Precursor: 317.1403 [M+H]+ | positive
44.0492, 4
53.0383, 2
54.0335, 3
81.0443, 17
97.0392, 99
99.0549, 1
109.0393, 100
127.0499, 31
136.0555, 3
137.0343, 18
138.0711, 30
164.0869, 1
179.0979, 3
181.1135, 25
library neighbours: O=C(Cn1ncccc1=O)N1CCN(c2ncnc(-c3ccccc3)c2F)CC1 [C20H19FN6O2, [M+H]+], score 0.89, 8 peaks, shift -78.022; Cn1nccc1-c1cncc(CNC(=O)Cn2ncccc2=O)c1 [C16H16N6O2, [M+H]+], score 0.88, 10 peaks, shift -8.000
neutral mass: 316.1336
candidate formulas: C8H21FN6O4S (+0.4 ppm), C16H17FN4O2 (-1.7 ppm), C9H17FN10S (-3.8 ppm), C9H22F2N6S2 (+4.7 ppm); 26 CHNOPSFCl formulas within 5 ppm
formula: C16H17FN4O2
precursor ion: C16H18FN4O2+
fragments: 181.1135 C10H14FN2+, 138.0711 C8H9FN+, 137.0343 C6H5N2O2+, 109.0393 C5H5N2O+, 97.0392 C4H5N2O+, 81.0443 C4H5N2+, 54.0335 C3H4N+, 44.0492 C2H6N+
smiles: O=C(Cn1ncccc1=O)N1CCN(c2ccc(F)cc2)CC1
instrument: Orbitrap ID-X
collision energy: 60% (normalized)
